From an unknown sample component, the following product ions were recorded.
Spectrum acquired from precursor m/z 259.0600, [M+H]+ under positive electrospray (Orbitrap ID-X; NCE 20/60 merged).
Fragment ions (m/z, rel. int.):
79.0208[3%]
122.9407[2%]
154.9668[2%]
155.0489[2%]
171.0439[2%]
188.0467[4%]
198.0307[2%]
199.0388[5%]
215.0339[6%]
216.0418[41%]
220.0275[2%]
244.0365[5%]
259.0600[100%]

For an [M+H]+ ion, the uncharged species has mass 259.0600 - 1.0073 = 258.0527 Da.
Entry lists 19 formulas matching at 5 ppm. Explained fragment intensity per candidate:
C14H10O5 -0.4 ppm, 89%
C12H12F2O2S +0.5 ppm, 88%
C6H12ClFN4O4 -1.5 ppm, 78%
Equal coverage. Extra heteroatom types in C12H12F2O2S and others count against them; C14H10O5 stands (-0.4 ppm, RDBE 10).
Given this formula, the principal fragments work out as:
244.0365 C13H8O5+, loss of a methyl radical (CH3)
216.0418 C12H8O4+, loss of C2H3O
215.0339 C12H7O4+, loss of C2H4O
199.0388 C12H7O3+, loss of C2H4O2
Fragment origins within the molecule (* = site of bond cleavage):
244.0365 *Oc1cc(O)c2c(=O)c3cc(O)ccc3oc2c1
Molecule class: Organoheterocyclic compounds / Benzopyrans
In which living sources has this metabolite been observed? Gentiana lutea, Calophyllum teysmannii, among others
The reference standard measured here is Gentisin, C14H10O5, COc1cc(O)c2c(=O)c3cc(O)ccc3oc2c1.
